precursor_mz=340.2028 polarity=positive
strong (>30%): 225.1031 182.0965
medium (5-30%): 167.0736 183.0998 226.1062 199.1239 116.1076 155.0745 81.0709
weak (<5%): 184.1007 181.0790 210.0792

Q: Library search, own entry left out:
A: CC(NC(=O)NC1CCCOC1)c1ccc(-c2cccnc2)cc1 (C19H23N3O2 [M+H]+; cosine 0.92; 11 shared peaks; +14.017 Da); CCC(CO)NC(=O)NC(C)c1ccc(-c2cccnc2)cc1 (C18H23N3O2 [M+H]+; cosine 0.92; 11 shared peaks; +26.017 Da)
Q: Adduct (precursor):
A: [M+H]+
Q: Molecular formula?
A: C20H25N3O2
Q: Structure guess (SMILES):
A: CC(NC(=O)NCCC1CCCO1)c1ccc(-c2cccnc2)cc1
Q: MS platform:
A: Bruker timsTOF Pro 2
Q: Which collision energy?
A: 40 eV
Q: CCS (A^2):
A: 198.5
